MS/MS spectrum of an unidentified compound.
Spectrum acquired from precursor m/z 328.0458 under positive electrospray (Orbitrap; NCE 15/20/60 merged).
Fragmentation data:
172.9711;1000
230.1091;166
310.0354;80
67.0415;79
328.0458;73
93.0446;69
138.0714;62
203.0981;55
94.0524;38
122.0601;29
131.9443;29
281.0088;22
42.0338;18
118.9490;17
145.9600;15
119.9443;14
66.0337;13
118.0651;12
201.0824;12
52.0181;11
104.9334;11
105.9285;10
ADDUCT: [M+H]+
NEUTRAL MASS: 327.0383
FORMULA: C13H15BrFN3O
RDBE: 7
GROUPS: alcohol; secondary amine; benzene ring; pyrazole; aryl fluoride; aryl bromide
SMILES: Cn1ncc(Br)c1CNCC(O)c1ccccc1F
